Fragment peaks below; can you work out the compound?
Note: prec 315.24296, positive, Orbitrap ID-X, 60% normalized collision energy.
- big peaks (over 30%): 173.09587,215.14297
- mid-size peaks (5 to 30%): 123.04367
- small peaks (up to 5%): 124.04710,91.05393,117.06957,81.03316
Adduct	[M+H]+
Fragments	215.14297 C15H19O+; 173.09587 C12H13O+
Formula	C20H30N2O
Rdbe	7
Groups	ketone; tertiary amine; benzene ring; piperazine
Smiles	CN1CCN(CCCC(=O)c2ccc(C3CCCC3)cc2)CC1
